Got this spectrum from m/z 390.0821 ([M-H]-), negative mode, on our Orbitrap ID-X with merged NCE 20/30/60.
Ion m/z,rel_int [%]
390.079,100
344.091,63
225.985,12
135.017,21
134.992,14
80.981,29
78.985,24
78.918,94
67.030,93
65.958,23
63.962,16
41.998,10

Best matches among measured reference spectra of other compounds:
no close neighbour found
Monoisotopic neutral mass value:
391.0895
Formula:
C18H22BrN3O2
Exercise: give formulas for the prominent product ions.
78.918 Br-, 67.030 C3H3N2-, 41.998 CNO-
Output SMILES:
O=C(CCc1cccc(Br)c1)NC1CC(Cn2ccnc2)CC1O
